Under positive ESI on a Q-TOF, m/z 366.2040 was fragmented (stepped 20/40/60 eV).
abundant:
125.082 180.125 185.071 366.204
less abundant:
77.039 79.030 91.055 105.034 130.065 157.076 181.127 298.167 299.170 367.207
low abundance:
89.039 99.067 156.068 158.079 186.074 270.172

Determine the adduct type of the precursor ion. [M+H]+. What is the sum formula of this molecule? C19H23N7O. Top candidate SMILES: n1cccn1Cc1ccc(C(=O)N2CCC(c3nc(=N)n(C)[nH]3)CC2)cc1.
